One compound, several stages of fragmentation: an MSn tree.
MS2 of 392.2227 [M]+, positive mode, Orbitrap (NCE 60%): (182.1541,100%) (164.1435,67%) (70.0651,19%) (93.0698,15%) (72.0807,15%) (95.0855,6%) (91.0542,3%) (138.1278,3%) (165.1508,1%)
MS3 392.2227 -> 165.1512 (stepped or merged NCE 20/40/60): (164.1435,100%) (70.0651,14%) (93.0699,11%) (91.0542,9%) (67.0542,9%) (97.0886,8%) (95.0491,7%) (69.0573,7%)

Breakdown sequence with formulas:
C25H30NO3+ -(C14H11O3)-> C11H19N+
FORMULA: C25H30NO3+
SMILES: O=C(OC1CC2CCC(C1)[N+]21CCCC1)C(O)(c1ccccc1)c1ccccc1
NAME: Trospium
